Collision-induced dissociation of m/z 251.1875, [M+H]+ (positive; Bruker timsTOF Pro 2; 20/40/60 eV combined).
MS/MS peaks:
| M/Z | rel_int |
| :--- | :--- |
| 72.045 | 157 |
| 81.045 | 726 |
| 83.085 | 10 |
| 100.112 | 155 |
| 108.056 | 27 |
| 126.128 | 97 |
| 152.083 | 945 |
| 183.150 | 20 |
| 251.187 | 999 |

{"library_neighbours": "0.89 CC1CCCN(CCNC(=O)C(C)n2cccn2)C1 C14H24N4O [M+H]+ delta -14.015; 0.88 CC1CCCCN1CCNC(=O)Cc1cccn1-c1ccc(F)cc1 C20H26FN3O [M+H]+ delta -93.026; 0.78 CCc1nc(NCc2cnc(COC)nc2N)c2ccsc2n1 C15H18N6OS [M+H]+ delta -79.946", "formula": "C13H22N4O", "groups": "amide, tertiary amine, piperidine, pyrazole", "smiles": "O=C(Cn1cccn1)NCCN1CCCC(C)C1"}
